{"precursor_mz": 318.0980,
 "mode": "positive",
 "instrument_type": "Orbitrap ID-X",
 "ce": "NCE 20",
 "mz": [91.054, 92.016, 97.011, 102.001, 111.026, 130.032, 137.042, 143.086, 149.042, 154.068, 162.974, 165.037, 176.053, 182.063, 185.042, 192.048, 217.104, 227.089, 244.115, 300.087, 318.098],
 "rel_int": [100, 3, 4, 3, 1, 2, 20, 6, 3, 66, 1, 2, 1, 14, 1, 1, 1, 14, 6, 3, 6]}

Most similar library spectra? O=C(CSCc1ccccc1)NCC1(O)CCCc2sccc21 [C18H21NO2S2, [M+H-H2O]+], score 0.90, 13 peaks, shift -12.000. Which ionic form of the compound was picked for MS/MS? [M+H]+. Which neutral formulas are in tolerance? C9H21ClN3O5P (0.0 ppm), C17H19NOS2 (-0.3 ppm), C13H16FNO7 (-1.1 ppm), C12H14F3N5S (-4.7 ppm); 26 CHNOPSFCl formulas within 5 ppm. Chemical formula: C17H19NOS2. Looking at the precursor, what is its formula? C17H20NOS2+. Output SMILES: O=C(CSCc1ccccc1)NCC1(c2ccsc2)CC1.
